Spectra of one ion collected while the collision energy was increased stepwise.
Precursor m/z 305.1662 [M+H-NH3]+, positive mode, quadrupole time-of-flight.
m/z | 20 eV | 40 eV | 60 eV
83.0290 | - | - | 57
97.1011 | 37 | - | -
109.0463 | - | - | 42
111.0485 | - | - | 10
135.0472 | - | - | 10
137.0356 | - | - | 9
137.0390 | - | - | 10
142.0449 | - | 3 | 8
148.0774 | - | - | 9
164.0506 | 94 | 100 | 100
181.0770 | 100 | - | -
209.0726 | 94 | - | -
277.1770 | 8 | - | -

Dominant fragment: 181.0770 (C9H10FN2O+) at low energy, 164.0506 (C9H7FNO+) at high energy.
1. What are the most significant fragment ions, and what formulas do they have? 209.0726 C10H10FN2O2+; 181.0770 C9H10FN2O+; 164.0506 C9H7FNO+; 109.0463 C7H6F+; 97.1011 C7H13+
2. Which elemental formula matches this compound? C17H24FN3O2
3. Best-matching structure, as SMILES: NC(=O)c1cc(F)c(C)c(NCC(=O)NC2CCCCCC2)c1
